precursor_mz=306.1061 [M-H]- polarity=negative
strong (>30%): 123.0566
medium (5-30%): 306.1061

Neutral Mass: 307.1132
Formula: C15H15F2N3O2
Precursor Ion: C15H14F2N3O2-
Smiles: Cc1ncn(CCC(=O)Nc2cc(F)cc(F)c2)c(=O)c1C
Instrument: Bruker timsTOF Pro 2
Collision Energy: stepped 20/40/60 eV
Ccs: 172.1
